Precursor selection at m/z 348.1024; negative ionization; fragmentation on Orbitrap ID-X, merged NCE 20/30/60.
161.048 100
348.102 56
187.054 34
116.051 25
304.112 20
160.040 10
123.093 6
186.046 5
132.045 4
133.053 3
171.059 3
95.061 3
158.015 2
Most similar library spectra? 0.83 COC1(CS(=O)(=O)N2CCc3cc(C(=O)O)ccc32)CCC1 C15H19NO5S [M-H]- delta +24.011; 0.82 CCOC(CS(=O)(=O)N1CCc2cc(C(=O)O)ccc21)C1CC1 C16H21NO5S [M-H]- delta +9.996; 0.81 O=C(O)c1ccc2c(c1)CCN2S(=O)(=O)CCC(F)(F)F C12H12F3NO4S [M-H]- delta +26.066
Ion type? [M-H]-
Which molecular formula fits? C16H19N3O4S
Which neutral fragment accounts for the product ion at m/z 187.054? C9H7NO2
Groups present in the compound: carboxylic acid, aniline nitrogen, sulfonamide, benzene ring, pyrazole
Annotation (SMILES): CCn1nc(C)c(S(=O)(=O)N2CCc3cc(C(=O)O)ccc32)c1C
